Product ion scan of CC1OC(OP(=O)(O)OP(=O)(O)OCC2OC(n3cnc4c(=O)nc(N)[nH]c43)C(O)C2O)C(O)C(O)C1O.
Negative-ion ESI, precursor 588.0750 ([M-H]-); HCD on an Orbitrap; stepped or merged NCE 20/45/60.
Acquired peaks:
Tall, over 30%	78.9584,158.9245
Medium, 5 to 30%	96.9690,150.0413,272.9558,344.0386,588.0754
Short, up to 5%	304.9825
